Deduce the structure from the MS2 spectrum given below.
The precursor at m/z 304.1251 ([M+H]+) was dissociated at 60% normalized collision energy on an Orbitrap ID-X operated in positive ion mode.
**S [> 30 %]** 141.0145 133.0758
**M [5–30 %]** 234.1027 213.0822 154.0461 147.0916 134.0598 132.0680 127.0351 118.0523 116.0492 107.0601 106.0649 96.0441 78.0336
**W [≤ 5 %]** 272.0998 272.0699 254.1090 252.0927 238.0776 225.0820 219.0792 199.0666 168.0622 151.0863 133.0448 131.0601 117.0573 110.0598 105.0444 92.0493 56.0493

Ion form [M+H]+; neutral M computed as 304.1251 - 1.0073 = 303.1178.
18 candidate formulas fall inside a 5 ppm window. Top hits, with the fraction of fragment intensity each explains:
C10H17N5O6 -0.2 ppm, 72%
C16H15F2N3O -1.6 ppm, 94%
C13H22ClN3OS +2.0 ppm, 71%
C12H22N3O2PS +2.6 ppm, 74%
C11H21N5OS2 -3.1 ppm, 80%
On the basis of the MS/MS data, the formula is C16H15F2N3O (-1.6 ppm; 10 rings and double bonds).
Proposed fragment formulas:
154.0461 C8H6F2N+, loss of C8H10N2O
141.0145 C7H3F2O+, loss of C9H13N3
134.0598 C8H8NO+, loss of C8H8F2N2
133.0758 C8H9N2+, loss of C8H7F2NO
132.0680 C8H8N2+, loss of C8H8F2NO
107.0601 C6H7N2+, loss of C10H9F2NO
96.0441 C5H6NO+, loss of C11H10F2N2
ID: Fc1cccc(F)c1C(=O)N(C)C1CN(c2ccccn2)C1  FORMULA: C16H15F2N3O
